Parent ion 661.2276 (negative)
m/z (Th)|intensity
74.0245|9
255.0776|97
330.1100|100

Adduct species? [2M-H]-. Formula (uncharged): C16H17N3O5. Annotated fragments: 330.1100 C16H16N3O5-; 255.0776 C14H11N2O3-; 74.0245 C2H4NO2-. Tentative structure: Cc1nc(C)c(C(=O)Nc2ccc(CC(=O)NCC(=O)O)cc2)o1. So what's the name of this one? 2-{2-[4-(2,4-dimethyl-1,3-oxazole-5-amido)phenyl]acetamido}acetic acid. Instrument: Bruker timsTOF Pro 2. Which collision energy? 40 eV. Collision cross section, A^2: 241.3.
